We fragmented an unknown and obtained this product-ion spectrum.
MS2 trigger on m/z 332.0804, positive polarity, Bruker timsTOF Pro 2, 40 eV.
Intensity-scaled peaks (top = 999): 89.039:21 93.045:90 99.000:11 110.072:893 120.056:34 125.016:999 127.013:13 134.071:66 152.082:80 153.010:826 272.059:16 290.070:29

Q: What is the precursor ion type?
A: [M+H]+
Q: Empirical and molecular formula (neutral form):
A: C16H14ClN3O3
Q: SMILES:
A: CC(=O)Nc1cccnc1NC(=O)C1COc2ccc(Cl)cc21
